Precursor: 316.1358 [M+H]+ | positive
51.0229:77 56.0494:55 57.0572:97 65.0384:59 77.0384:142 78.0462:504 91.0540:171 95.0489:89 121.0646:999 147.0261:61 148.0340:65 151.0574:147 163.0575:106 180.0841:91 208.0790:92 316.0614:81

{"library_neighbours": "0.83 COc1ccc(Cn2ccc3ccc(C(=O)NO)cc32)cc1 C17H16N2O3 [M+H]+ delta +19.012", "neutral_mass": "315.1293", "formula": "C18H21NO2S", "precursor_ion": "C18H22NO2S+", "groups": "amide; methoxy; thioether; benzene ring", "smiles": "COc1ccc(CNC(=O)C(C)Sc2ccc(C)cc2)cc1", "name": "N-(4-methoxybenzyl)-2-[(4-methylphenyl)sulfanyl]propanamide", "instrument": "Orbitrap ID-X, MSn scans merged into one pseudo-MS2", "collision_energy": "stepped or merged NCE 15/20/40/60"}
